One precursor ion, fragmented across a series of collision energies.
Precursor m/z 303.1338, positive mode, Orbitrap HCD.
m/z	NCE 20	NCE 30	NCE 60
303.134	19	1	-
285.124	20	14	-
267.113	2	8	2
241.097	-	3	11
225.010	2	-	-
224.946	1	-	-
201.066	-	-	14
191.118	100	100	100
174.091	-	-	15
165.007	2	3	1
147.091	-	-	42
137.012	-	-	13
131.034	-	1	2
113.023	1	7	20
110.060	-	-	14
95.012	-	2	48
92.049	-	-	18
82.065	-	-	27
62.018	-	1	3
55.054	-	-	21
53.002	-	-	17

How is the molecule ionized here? [M+H]+
Formula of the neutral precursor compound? C16H18N2O4
Candidate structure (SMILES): O=C1CCCCN1c1cccc(NC(=O)C2(C(=O)O)CC2)c1
